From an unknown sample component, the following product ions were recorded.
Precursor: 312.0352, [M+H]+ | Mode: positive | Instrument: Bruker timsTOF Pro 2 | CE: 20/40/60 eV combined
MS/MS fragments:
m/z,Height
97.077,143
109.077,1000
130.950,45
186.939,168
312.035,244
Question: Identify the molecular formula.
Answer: C12H14BrN3O2
Question: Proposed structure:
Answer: Cc1cc(Br)oc1C(=O)NCc1cnn(C)c1C
